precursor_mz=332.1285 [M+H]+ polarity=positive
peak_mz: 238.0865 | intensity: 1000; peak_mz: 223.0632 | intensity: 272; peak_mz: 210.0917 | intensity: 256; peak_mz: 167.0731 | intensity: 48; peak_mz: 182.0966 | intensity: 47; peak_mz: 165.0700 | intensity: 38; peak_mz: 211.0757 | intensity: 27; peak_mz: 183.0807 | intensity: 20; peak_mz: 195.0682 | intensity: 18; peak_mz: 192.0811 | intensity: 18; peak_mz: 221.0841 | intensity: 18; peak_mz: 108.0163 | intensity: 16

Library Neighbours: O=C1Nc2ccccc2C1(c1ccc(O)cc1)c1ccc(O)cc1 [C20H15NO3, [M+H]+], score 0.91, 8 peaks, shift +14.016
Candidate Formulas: C8H16F3N7O4 (-1.1 ppm), C21H17NO3 (+1.1 ppm), C14H23ClN3O2P (-1.3 ppm), C19H19F2NS (+1.8 ppm), C18H18FNO4 (-2.3 ppm); 29 CHNOPSFCl formulas within 5 ppm
Formula: C21H17NO3
Fragments: 238.0865 C15H12NO2+; 223.0632 C14H9NO2+; 210.0917 C14H12NO+; 182.0966 C13H12N+; 165.0700 C13H9+
Name: BHPI
Smiles: Cc1cccc2c1NC(=O)C2(c1ccc(O)cc1)c1ccc(O)cc1
Instrument: Orbitrap ID-X
Collision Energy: stepped or merged NCE 15/20/60
